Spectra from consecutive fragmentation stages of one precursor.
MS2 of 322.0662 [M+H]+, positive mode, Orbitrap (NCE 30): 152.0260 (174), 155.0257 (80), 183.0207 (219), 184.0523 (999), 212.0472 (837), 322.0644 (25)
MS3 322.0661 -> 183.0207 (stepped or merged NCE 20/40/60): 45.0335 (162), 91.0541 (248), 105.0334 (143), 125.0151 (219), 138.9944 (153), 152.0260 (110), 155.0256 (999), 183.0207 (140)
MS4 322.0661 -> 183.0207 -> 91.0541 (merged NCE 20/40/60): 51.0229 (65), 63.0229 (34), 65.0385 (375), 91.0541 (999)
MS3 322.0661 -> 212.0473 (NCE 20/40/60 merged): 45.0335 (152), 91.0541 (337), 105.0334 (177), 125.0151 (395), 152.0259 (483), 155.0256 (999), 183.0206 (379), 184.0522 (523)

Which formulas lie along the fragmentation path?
C16H17ClNO2S+ -(C7H9NS)-> C9H8ClO2+ -(C2HClO2)-> C7H7+
C16H17ClNO2S+ -(C6H6S)-> C10H11ClNO2+
Composition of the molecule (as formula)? C16H16ClNO2S
Class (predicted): Carboxylic acids and derivatives / Amino acids, peptides, and analogues
Can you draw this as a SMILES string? c1cc2c(s1)CN(C(C(=O)OC)c1ccccc1Cl)CC2
